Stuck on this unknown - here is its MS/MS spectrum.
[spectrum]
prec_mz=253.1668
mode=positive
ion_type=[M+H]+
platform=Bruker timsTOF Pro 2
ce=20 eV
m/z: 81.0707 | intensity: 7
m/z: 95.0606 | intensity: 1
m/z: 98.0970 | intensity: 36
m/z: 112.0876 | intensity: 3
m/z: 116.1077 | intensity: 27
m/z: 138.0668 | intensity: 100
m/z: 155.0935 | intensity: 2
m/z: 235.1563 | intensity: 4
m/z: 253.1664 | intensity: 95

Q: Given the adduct [M+H]+, what is the neutral mass? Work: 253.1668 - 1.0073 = 252.1595 Da.
Exam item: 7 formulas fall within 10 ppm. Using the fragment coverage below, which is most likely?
C9H21FN4O3 -1.0 ppm, 94%
C10H25N2O3P -3.0 ppm, 96%
C12H20N4O2 +3.6 ppm, 100%
C11H25ClN2O2 -3.7 ppm, 73%
C7H21ClN8 +7.0 ppm, 76%
Consensus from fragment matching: C12H20N4O2 (+3.6 ppm error, RDBE 5).
Fragment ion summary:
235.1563 C12H19N4O+, loss of water (H2O)
138.0668 C6H8N3O+, loss of C6H13NO
116.1077 C6H14NO+, loss of C6H7N3O
98.0970 C6H12N+, loss of C6H9N3O2
81.0707 C6H9+, loss of C6H12N4O2
Final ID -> Cc1nn(C)cc1NC(=O)NC1CCCCC1O | C12H20N4O2
